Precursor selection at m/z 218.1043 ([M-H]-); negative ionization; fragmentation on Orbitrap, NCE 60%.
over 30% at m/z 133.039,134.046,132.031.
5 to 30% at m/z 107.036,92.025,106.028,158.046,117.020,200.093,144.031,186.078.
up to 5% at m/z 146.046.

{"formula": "C10H13N5O", "smiles": "CC(=CCNc1ncnc2nc[nH]c12)CO", "name": "trans-Zeatin"}
